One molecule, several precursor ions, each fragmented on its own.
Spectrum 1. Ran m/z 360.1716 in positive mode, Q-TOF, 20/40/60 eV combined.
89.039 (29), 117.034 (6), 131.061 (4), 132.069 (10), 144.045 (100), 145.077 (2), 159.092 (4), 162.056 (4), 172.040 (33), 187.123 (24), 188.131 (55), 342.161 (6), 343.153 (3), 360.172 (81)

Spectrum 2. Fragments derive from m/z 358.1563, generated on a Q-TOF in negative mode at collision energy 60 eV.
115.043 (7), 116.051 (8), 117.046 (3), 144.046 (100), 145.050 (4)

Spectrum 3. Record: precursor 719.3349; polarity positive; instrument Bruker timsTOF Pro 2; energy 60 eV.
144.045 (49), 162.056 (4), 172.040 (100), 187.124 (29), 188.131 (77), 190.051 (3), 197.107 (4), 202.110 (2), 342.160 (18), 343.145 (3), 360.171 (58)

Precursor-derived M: 359.1643 from 360.1716 as [M+H]+, 359.1636 from 358.1563 as [M-H]-, 359.1638 from 719.3349 as [2M+H]+.
formula: C22H21N3O2
fragments: from the [2M+H]+ precursor, 360.171 C22H22N3O2+, 188.131 C12H16N2+, 187.124 C12H15N2+, 172.040 C10H6NO2+, 144.045 C9H6NO+
smiles: c12ccccc1N1CCCCC1CN2C(=O)c1cc2ccccc2c(=O)[nH]1
name: 3-{5H,6H,6aH,7H,8H,9H,10H-pyrido[1,2-a]quinoxaline-5-carbonyl}-1,2-dihydroisoquinolin-1-one
